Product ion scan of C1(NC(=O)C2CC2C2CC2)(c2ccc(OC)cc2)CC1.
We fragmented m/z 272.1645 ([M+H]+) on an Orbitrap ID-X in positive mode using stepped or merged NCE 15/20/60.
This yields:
Peak m/z|intensity|ion
53.038|29|C4H5+
55.018|58|C3H3O+
56.049|107|C3H6N+
67.054|21|C5H7+
79.054|115|C6H7+
81.070|174|C6H9+
91.054|95|C7H7+
94.041|30|C6H6O+
107.049|20|C7H7O+
109.065|65|C7H9O+
115.054|27|C9H7+
147.081|30|C10H11O+
164.107|1000|C10H14NO+
